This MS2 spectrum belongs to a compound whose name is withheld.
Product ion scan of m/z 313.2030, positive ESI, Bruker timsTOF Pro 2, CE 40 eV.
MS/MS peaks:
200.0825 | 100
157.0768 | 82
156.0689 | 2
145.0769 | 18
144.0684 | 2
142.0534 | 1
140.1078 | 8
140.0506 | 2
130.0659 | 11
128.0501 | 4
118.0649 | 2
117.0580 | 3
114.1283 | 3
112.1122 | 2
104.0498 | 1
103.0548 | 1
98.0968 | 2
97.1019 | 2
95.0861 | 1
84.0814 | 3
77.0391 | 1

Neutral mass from [M+H]+: 313.2030 - 1.0073 = 312.1957 Da.
Candidates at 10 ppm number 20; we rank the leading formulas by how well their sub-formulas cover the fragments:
C18H24N4O +2.3 ppm, 97%
C8H22F2N10O +3.6 ppm, 92%
C10H28N6O3S +4.4 ppm, 45%
C11H21FN10 +7.2 ppm, 20%
Consensus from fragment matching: C18H24N4O (+2.3 ppm error, RDBE 9).
Subformula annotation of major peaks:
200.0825 C11H10N3O+, loss of C7H15N
157.0768 C10H9N2+, loss of C8H16N2O
145.0769 C9H9N2+, loss of C9H16N2O
140.1078 C8H14NO+, loss of C10H11N3
128.0501 C9H6N+, loss of C9H19N3O
For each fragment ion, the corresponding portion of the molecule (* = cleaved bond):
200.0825 *C(=O)NCc1cnn(-c2ccccc2)c1
157.0768 *Cc1cnn(-c2ccccc2)c1
145.0769 *c1cnn(-c2ccccc2)c1
140.1078 *C(=O)N1CCCC(C)CC1
Verdict: 4-methyl-N-[(1-phenyl-1H-pyrazol-4-yl)methyl]azepane-1-carboxamide, formula C18H24N4O, SMILES C1(C)CCCN(C(=O)NCc2cnn(-c3ccccc3)c2)CC1.
